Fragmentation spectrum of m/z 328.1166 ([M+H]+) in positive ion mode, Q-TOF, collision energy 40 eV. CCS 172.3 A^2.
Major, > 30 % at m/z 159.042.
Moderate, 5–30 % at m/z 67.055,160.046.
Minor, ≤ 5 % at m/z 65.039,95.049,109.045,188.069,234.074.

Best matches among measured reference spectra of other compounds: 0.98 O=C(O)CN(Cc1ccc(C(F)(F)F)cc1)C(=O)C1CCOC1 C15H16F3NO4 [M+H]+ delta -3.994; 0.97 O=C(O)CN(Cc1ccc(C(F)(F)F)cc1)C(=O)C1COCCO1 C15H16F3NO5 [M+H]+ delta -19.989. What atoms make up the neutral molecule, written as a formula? C16H16F3NO3. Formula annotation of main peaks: 159.042 C8H6F3+; 109.045 C7H6F+; 67.055 C5H7+. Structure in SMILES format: O=C(O)CN(Cc1ccc(C(F)(F)F)cc1)C(=O)C1CC=CC1.
